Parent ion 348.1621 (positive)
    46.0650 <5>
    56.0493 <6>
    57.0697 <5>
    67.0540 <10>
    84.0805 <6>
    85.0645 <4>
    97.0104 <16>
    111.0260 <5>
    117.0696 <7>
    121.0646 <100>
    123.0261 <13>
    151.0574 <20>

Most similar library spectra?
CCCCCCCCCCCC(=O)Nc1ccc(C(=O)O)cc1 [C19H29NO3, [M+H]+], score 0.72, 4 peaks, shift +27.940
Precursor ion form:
[M+H]+
Neutral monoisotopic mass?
347.1555
Neutral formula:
C19H25NO3S
Major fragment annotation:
151.0574 C9H11S+, 121.0646 C8H9O+, 97.0104 C5H5S+
Candidate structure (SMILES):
C(CCO)(CCNC(=O)CCc1ccc(OC)cc1)c1cccs1
Instrument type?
Orbitrap ID-X
Which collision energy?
NCE 60
